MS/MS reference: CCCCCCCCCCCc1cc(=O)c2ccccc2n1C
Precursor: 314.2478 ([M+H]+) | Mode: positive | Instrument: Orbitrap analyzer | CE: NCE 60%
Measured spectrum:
over 30% at m/z 173.084, 186.092.
5 to 30% at m/z 314.248, 132.057, 158.060.
up to 5% at m/z 159.068, 200.107, 174.092, 187.100, 172.076, 160.076, 144.081.
